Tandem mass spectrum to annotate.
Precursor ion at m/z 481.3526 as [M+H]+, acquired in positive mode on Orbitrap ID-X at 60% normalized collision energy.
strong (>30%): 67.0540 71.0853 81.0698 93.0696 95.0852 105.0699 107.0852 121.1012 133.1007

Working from [M+H]+: M = 481.3526 - 1.0073 = 480.3453 Da.
Formula: C28H48O6, +0.5 ppm, RDBE 5 (one of 26 candidates at 5 ppm).
Diagnostic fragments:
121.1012 C9H13+, loss of C19H36O6
107.0852 C8H11+, loss of C20H38O6
105.0699 C8H9+, loss of C20H40O6
95.0852 C7H11+, loss of C21H38O6
93.0696 C7H9+, loss of C21H40O6
81.0698 C6H9+, loss of C22H40O6
71.0853 C5H11+, loss of C23H38O6
Compound: CC(C)C(C)C(O)C(O)C(C)C1CCC2C3COC(=O)C4CC(O)C(O)CC4(C)C3CCC12C; Formula: C28H48O6
Record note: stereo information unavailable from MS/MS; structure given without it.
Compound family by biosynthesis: Terpenoids / Steroids / Ergostane steroids
